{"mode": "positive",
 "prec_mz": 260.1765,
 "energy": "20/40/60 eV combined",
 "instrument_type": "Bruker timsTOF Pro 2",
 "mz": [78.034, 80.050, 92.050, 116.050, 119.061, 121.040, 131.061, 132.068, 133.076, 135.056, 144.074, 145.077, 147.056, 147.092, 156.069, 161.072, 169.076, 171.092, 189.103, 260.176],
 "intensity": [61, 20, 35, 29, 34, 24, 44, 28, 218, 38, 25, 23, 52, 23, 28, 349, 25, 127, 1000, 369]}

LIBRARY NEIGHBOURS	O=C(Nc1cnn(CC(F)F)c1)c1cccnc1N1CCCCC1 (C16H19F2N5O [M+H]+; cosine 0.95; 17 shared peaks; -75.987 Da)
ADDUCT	[M+H]+
NEUTRAL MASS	259.1685
FORMULA	C15H21N3O
FRAGMENTS	189.103 C11H13N2O+, 171.092 C11H11N2+, 161.072 C9H9N2O+, 133.076 C8H9N2+, 78.034 C5H4N+
SMILES	CC1CN(C(=O)c2cccnc2N2CCCCC2)C1
